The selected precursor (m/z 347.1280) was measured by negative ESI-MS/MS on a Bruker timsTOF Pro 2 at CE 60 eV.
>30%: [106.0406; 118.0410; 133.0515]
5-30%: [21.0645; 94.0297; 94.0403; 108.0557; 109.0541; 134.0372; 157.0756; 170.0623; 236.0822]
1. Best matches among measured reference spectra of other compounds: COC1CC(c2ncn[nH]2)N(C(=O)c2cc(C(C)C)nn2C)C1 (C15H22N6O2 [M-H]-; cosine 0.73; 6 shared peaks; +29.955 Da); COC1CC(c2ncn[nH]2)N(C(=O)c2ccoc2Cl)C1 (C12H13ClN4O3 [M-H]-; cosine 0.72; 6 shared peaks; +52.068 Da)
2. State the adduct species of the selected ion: [M-H]-
3. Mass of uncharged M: 348.1353
4. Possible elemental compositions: C17H21ClN4O2 (-0.1 ppm), C12H26FO8P (+1.0 ppm), C15H25O7P (+4.3 ppm), C11H26Cl2N4O4 (+6.2 ppm); 82 CHNOPSFCl formulas within 10 ppm
5. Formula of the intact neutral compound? C17H21ClN4O2
6. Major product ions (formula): 133.0515 C6H5N4-; 118.0410 C6H4N3-; 106.0406 C5H4N3-
7. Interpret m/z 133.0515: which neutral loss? C11H15ClO2
8. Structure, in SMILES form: COC1CC(c2ncn[nH]2)N(C(=O)c2ccc(C(C)C)c(Cl)c2)C1
9. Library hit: 5-[(2S,4R)-1-[3-chloro-4-(propan-2-yl)benzoyl]-4-methoxypyrrolidin-2-yl]-1H-1,2,4-triazole
